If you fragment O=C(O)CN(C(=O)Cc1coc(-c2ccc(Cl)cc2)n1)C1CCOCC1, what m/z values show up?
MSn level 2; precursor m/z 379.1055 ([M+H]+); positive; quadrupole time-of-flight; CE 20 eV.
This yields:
Large, > 30 %: m/z 160.098 [C7H14NO3+]; 295.049 [C13H12ClN2O4+]; 379.106 [C18H20ClN2O5+]
Medium, 5–30 %: m/z 114.092 [C6H12NO+]; 192.022 [C10H7ClNO+]; 206.038; 220.017 [C11H7ClNO2+]; 238.028; 249.043 [C12H10ClN2O2+]; 307.049 [C14H12ClN2O4+]; 333.101 [C17H18ClN2O3+]; 361.096 [C18H18ClN2O4+]
Small, ≤ 5 %: m/z 85.066 [C5H9O+]; 88.041 [C3H6NO2+]; 232.017 [C12H7ClNO2+]; 277.038 [C13H10ClN2O3+]
Collision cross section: 191.8
